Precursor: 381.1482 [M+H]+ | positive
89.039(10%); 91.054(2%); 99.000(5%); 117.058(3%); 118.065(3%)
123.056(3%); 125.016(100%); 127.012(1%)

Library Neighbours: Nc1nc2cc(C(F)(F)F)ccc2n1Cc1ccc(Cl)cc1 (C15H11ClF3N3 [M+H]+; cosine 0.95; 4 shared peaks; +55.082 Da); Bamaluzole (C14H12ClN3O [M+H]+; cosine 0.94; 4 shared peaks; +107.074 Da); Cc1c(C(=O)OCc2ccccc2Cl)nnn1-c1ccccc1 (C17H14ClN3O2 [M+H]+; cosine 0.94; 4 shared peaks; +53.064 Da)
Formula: C21H21ClN4O
Fragments: 125.016 C7H6Cl+; 117.058 C8H7N+; 89.039 C7H5+
Smiles: Cc1nn(Cc2ccccc2Cl)c(C)c1C(=O)NC1CC1c1cccnc1
Instrument: Bruker timsTOF Pro 2
Collision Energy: 60 eV
Ccs: 204.9
